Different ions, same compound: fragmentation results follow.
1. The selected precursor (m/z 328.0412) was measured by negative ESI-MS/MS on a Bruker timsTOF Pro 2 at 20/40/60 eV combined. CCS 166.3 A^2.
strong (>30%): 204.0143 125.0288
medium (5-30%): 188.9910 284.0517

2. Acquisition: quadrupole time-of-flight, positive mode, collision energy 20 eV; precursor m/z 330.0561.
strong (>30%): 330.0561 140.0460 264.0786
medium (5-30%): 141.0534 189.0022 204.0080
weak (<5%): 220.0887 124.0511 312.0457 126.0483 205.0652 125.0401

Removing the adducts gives 329.0485 from 328.0412 as [M-H]-; 329.0488 from 330.0561 as [M+H]+.
formula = C12H12FN3O5S
fragments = from the [M-H]- precursor, 284.0517 C11H11FN3O3S-, 204.0143 C7H7FNO3S-
smiles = COc1ccc(S(=O)(=O)Nc2cc(C(=O)O)n(C)n2)cc1F
